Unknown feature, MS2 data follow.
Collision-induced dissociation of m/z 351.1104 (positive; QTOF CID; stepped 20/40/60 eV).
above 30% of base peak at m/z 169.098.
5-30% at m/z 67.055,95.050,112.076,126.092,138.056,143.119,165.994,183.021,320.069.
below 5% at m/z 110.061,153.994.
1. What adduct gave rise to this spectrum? [M+H]+
2. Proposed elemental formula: C13H17F3N4O2S
3. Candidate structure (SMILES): CNC(=O)C1CCCC1NC(=O)NCc1nc(C(F)(F)F)cs1
